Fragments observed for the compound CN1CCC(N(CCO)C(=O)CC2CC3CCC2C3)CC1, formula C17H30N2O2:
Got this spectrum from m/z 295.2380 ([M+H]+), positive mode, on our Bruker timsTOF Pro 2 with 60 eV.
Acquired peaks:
m/e                   relative abundance    Ion
65.040                7                     C5H5+
67.055                49                    C5H7+
70.066                29                    C4H8N+
81.070                15                    C6H9+
83.074                6                     C5H9N+
93.070                5                     C7H9+
95.086                48                    C7H11+
96.081                10                    C6H10N+
98.097                100                   C6H12N+
107.085               4                     C8H11+
109.101               37                    C8H13+
Collision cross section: 175.5
